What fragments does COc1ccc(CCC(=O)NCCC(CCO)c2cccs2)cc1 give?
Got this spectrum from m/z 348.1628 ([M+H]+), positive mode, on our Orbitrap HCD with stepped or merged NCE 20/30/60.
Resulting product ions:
big peaks (above 30% of base peak): 348.1619, 186.0945, 151.0574, 121.0646 | mid-size peaks (5-30%): 169.0681, 168.0841, 123.0261, 117.0697, 97.0104, 84.0805, 67.0540
